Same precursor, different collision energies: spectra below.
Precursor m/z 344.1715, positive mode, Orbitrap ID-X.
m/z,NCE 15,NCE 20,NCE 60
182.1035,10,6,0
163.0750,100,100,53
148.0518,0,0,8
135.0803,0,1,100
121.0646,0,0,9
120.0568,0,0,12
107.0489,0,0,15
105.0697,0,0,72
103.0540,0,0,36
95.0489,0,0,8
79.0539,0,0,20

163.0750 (C10H11O2+) dominates at low energy and 135.0803 (C9H11O+) at high energy.
In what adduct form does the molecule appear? [M+H]+. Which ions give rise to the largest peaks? 182.1035 C7H12N5O+; 163.0750 C10H11O2+; 135.0803 C9H11O+; 120.0568 C8H8O+; 107.0489 C7H7O+; 105.0697 C8H9+; 103.0540 C8H7+; 79.0539 C6H7+. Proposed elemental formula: C17H21N5O3. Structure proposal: COc1ccc2c(c1)C(n1cc(CN3CCNC(=O)C3)nn1)CCO2.
